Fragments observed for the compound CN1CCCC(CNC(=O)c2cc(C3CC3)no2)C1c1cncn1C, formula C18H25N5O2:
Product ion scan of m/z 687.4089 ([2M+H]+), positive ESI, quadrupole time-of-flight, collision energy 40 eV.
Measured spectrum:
mass/charge, relative abundance
83.061, 0.06
110.097, 0.14
262.156, 0.15
344.210, 1.00
CCS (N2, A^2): 260.1
